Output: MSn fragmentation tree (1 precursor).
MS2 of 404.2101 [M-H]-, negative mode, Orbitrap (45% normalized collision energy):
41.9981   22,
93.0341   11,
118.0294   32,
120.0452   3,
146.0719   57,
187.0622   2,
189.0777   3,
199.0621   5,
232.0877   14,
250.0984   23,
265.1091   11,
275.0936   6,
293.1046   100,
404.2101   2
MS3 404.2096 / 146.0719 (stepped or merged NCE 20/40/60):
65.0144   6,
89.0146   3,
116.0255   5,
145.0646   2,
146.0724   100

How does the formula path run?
C23H26N5O2-, minus C15H18N2O2 gives C8H8N3-
1. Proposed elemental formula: C23H27N5O2
2. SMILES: Cc1cc(C(=O)NC2CC3(CCN(C)CC3)Oc3ccccc32)c2c(C)[nH]nc2n1
